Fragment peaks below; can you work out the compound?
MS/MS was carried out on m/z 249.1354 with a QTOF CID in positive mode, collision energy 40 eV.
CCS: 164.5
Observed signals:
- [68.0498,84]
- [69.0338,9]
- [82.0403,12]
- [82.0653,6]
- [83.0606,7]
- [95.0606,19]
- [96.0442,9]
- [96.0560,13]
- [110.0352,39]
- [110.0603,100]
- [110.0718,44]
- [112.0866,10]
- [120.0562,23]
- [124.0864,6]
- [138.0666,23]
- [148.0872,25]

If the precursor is [M+H]+, then M = 249.1354 - 1.0073 = 248.1281 Da.
How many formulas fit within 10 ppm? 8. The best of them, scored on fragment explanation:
C12H16N4O2 +3.2 ppm, 100%
C10H21N2O3P -3.4 ppm, 100%
C7H17ClN8 +6.7 ppm, 95%
Parsimony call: C12H16N4O2 (+3.2 ppm, RDBE 7) beats C10H21N2O3P, which covers the fragments equally but needs more heteroatom kinds.
Can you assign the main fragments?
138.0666 C6H8N3O+, loss of C6H9NO
120.0562 C6H6N3+, loss of C6H11NO2
110.0718 C5H8N3+, loss of C7H9NO2
110.0603 C6H8NO+, loss of C6H9N3O
110.0352 C4H4N3O+, loss of C8H13NO
95.0606 C5H7N2+, loss of C7H10N2O2
68.0498 C4H6N+, loss of C8H11N3O2
Fragment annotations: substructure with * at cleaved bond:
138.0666 *C(=O)Nc1cnn(CC)c1
110.0718 *Nc1cnn(CC)c1
110.0603 *Cc1c(C)noc1C
110.0352 *C(=O)Nc1cnn(*)c1
In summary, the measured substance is CCn1cc(NC(=O)Cc2c(C)noc2C)cn1, of composition C12H16N4O2.
